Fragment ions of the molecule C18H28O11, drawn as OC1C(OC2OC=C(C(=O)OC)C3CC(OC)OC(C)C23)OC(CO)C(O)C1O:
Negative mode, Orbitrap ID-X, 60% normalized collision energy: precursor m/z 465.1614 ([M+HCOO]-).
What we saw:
44.998 100 CHO2-
67.019 6 C4H3O-
68.998 6 C3HO2-
101.024 14 C4H5O3-
127.040 18 C6H7O3-
